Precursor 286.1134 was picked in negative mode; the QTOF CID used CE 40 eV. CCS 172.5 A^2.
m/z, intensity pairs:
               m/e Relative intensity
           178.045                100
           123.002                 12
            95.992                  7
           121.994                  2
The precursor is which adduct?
[M-H]-
Candidate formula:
C14H17N5S
Which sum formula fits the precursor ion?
C14H16N5S-
Assign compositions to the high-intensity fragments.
178.045 C8H8N3S-
Which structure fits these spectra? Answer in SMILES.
CCc1nc(NCc2[nH]nc(C)c2C)c2ccsc2n1
